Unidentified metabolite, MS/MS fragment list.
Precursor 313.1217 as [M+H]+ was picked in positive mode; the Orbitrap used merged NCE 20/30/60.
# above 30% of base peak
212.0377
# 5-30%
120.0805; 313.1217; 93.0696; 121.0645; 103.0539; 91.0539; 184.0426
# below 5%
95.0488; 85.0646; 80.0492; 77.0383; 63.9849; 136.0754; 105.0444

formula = C14H20N2O4S
smiles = Cc1cc(S(N)(=O)=O)cc(C(=O)NCC2CCCO2)c1C
